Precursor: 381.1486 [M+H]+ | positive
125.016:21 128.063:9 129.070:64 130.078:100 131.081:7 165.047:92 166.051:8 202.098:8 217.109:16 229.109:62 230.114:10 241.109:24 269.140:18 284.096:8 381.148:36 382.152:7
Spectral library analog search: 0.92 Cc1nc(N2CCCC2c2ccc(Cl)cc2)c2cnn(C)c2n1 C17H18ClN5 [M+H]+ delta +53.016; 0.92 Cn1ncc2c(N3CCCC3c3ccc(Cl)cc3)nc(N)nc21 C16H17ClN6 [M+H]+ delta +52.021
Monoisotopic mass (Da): 380.1404
Elemental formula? C21H21ClN4O
Major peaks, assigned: 165.047 C10H10Cl+, 130.078 C10H10+, 129.070 C10H9+
Candidate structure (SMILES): CCc1cc(=O)[nH]c(-c2ccc(N3CCCC3c3ccc(Cl)cc3)nc2)n1
MS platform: Bruker timsTOF Pro 2
Energy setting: 40 eV
Collision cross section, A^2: 197.2
